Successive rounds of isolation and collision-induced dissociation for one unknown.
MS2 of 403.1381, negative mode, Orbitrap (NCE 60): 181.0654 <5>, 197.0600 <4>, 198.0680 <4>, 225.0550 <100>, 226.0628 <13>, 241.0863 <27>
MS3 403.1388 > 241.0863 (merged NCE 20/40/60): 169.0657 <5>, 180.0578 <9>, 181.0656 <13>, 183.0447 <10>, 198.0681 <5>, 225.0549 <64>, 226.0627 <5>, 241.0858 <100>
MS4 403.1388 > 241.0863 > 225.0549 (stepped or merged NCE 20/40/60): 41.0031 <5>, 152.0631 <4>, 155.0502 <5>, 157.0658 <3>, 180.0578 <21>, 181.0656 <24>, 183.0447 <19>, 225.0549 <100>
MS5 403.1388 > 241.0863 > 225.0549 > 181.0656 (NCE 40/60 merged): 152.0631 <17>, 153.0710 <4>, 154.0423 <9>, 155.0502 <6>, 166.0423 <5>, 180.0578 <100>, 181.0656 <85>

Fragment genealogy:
C21H23O8- -(C6H10O5)-> C15H13O3- -(CH4)-> C14H9O3- -(CO2)-> C13H9O-
Adduct	[M-H]-
Formula	C21H24O8
Class	Stilbenes / Stilbene glycosides
Np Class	Shikimates and Phenylpropanoids > Stilbenoids > Monomeric stilbenes
Smiles	COc1cc(O)cc(C=Cc2ccc(OC3OC(CO)C(O)C(O)C3O)cc2)c1
Name	Pinostilbenoside
Main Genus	Pinus
